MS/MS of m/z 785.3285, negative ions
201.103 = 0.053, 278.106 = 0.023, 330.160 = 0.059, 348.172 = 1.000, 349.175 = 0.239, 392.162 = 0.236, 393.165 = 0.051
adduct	[2M-H]-
formula	C22H23N3O4
smiles	c1(C(C)C(=O)O)cccc(NC(=O)c2nn(CC(C)C)c(=O)c3ccccc23)c1
instrument	Bruker timsTOF Pro 2
collision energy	40 eV
ccs	270.7
